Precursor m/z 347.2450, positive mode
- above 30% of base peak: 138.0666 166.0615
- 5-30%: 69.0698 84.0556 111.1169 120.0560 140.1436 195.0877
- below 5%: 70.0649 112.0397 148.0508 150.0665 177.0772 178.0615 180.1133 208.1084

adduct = [M+H]+
neutral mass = 346.2369
formula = C19H30N4O2
precursor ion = C19H31N4O2+
groups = amide, lactam, pyrazole
smiles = c1cc(NC(=O)C2CC(=O)N(C3CCCC(C)C3C)C2)n(C(C)C)n1
instrument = Bruker timsTOF Pro 2
collision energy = 40 eV
ccs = 185.9
